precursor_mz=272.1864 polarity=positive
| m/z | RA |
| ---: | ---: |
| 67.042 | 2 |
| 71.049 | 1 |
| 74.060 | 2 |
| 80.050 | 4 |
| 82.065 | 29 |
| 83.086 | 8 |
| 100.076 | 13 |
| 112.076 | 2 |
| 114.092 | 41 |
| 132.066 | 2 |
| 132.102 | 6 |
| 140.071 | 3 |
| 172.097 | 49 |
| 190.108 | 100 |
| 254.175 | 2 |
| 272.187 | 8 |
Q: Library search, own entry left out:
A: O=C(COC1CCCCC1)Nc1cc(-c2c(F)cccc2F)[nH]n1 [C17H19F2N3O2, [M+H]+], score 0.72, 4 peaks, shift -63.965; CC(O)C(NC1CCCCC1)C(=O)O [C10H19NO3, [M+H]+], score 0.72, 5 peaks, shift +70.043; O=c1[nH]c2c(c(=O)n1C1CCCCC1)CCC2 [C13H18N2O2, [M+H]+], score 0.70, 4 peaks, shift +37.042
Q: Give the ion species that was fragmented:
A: [M+H]+
Q: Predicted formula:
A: C14H25NO4
Q: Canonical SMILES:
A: COC1CC(CO)N(C(=O)COC2CCCCC2)C1
Q: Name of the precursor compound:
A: 2-(cyclohexyloxy)-1-[(2S,4S)-2-(hydroxymethyl)-4-methoxypyrrolidin-1-yl]ethan-1-one
Q: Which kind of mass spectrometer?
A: Bruker timsTOF Pro 2
Q: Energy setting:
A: 20/40/60 eV combined
Q: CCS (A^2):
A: 166.8
